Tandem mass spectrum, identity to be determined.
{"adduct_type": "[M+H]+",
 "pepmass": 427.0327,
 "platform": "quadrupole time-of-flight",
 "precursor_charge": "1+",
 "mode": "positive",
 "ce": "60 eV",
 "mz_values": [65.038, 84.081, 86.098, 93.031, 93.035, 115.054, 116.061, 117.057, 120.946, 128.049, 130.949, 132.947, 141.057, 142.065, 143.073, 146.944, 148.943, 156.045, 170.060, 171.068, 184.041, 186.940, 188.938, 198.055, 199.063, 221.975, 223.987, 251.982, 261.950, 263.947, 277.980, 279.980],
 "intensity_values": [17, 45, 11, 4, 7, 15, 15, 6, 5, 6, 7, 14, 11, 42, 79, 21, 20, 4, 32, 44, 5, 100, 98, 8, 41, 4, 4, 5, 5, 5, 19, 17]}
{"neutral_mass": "426.0249", "precursor_ion": "C17H20BrN2O4S+", "fragments": "199.063 C12H9NO2+, 186.940 C6H4BrO2+, 170.060 C11H8NO+, 146.944 C4H4BrO+, 84.081 C5H10N+", "diagnostic_ions": "84.081 = tetrahydropyridinium (piperidine type)", "formula": "C17H19BrN2O4S", "rdbe": "9", "groups": "amide, sulfonamide, benzene ring, piperidine, furan, aryl bromide", "name": "5-bromo-3-methyl-N-[4-(piperidine-1-sulfonyl)phenyl]furan-2-carboxamide", "smiles": "Cc1cc(Br)oc1C(=O)Nc1ccc(S(=O)(=O)N2CCCCC2)cc1"}
